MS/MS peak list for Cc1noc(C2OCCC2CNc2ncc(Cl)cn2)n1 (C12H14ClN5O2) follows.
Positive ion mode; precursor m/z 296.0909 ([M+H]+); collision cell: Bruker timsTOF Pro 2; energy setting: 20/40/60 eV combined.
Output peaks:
| m/z | rel. int. | ion |
|---|---|---|
| 83.0492 | 6 | C5H7O+ |
| 107.0480 | 6 |  |
| 112.9904 | 8 | C4H2ClN2+ |
| 115.0060 | 10 | C4H4ClN2+ |
| 142.0171 | 100 | C5H5ClN3+ |
| 240.0541 | 11 |  |
| 296.0917 | 21 | C12H15ClN5O2+ |
Collision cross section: 161.5
